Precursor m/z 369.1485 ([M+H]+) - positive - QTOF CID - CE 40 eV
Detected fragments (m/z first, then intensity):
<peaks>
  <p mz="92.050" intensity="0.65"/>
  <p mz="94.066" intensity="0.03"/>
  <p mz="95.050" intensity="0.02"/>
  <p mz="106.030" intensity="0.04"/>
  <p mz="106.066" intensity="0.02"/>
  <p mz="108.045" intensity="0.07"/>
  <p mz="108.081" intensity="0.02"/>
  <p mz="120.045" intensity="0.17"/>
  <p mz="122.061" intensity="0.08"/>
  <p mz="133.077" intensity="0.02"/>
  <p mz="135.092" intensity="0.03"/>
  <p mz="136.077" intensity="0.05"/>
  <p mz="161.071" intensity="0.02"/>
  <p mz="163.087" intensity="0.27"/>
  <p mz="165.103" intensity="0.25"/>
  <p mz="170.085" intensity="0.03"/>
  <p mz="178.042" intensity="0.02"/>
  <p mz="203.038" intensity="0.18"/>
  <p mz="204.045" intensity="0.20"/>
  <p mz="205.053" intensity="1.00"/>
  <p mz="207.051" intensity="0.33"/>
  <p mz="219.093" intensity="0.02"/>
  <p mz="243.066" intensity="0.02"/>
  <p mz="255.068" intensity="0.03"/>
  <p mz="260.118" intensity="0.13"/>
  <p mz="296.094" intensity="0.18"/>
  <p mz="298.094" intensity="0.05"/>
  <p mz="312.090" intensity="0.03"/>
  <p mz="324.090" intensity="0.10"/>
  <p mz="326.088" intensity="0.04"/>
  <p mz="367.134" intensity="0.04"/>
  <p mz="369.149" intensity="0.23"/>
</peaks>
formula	C20H21ClN4O
smiles	c1nc(CN(C)C)ccc1C(=O)N1CCn2c(cc3c(Cl)cccc32)C1
